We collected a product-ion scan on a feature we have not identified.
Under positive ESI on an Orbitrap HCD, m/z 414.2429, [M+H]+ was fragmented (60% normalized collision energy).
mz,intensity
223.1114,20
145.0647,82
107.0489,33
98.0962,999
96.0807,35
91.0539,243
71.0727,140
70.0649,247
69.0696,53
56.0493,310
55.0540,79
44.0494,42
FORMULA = C28H31NO2
CLASS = Naphthalenes / Phenylnaphthalenes
SMILES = c1cccc(C2CCc3cc(O)ccc3C2c2ccc(OCCN3CCCC3)cc2)c1
NAME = Lasofoxifene
